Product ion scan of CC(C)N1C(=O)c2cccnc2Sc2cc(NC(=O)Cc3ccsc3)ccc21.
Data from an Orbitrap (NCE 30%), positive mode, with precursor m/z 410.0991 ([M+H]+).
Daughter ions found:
质荷比	相对强度	归属
410.099	0.42	C21H20N3O2S2+
377.120	0.15	C21H19N3O2S+
368.052	0.11	C18H14N3O2S2+
286.101	1.00	C15H16N3OS+
253.121	0.21
244.054	0.54	C12H10N3OS+
211.074	0.12
97.010	0.19	C5H5S+
